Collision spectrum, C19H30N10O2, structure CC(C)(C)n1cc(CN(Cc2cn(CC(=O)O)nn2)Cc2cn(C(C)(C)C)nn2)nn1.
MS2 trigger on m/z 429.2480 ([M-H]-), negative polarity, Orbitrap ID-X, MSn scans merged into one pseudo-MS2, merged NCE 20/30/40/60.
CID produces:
Abundant (>30%): 301.1884, 429.2470
Less abundant (5-30%): 65.0143, 96.0817, 149.1084, 174.1035, 205.1707, 218.1407, 273.1827, 329.1944
Low abundance (<5%): 81.0330, 83.0613, 93.0457, 125.1083, 148.0628, 163.1240, 190.1347, 201.0891, 234.1969, 260.2124
